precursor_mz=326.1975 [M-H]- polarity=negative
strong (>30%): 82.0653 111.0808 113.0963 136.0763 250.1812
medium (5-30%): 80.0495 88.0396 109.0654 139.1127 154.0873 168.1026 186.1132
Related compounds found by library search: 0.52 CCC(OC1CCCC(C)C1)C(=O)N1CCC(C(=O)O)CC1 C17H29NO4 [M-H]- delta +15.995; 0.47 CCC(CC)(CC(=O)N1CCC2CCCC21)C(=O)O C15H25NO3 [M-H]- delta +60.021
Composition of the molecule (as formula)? C17H29NO5
Formula, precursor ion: C17H28NO5-
Output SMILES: COCC1(C(=O)O)CCN(C(=O)C(C)OC2CCCCCC2)C1
MS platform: Bruker timsTOF Pro 2
CE: 40 eV
CCS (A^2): 193.2
